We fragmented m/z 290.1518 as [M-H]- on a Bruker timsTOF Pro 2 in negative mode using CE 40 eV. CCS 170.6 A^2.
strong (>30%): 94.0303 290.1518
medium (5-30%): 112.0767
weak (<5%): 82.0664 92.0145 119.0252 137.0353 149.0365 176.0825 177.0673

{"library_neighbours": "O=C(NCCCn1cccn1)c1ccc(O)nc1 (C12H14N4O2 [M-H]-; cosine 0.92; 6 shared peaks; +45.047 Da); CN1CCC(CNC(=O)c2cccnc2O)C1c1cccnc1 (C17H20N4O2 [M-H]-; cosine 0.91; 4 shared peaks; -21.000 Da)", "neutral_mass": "291.1583", "formula": "C15H21N3O3", "groups": "amide; lactam; pyridine", "smiles": "O=C(NCCCN1CCCCCC1=O)c1cccnc1O"}
